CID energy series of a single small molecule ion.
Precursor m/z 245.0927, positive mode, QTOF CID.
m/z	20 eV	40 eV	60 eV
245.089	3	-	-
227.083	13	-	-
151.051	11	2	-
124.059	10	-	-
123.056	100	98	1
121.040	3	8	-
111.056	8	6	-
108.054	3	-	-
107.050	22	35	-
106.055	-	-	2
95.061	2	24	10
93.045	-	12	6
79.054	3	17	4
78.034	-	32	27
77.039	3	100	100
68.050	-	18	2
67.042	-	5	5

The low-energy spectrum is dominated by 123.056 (C6H7N2O+), the high-energy spectrum by 77.039 (C6H5+).
adduct	[M+H]+
formula	C13H12N2O3
smiles	c1ccccc1OCC(=O)Nc1cccnc1O
